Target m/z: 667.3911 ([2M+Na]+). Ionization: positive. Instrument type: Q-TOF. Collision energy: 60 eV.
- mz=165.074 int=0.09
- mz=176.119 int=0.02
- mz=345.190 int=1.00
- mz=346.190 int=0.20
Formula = C16H26N4O3
Name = 3-cyclohexyl-N-{[3-(dimethylamino)-1,2,4-oxadiazol-5-yl]methyl}-3-hydroxycyclobutane-1-carboxamide
Smiles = CN(C)c1noc(CNC(=O)C2CC(O)(C3CCCCC3)C2)n1
